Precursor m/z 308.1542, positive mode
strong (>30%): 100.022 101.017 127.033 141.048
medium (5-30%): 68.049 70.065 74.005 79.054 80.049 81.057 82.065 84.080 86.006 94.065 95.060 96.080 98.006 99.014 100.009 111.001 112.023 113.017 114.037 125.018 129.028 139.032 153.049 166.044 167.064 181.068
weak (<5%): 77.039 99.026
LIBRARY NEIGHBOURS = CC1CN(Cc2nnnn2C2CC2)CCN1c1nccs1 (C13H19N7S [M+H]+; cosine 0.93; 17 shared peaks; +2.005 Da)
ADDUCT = [M+H]+
FORMULA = C14H21N5OS
SMILES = CC(C)c1nc(CN2CCN(c3nccs3)C(C)C2)no1
NAME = 2-methyl-4-{[5-(propan-2-yl)-1,2,4-oxadiazol-3-yl]methyl}-1-(1,3-thiazol-2-yl)piperazine
INSTRUMENT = Bruker timsTOF Pro 2
COLLISION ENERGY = 60 eV
CCS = 175.9
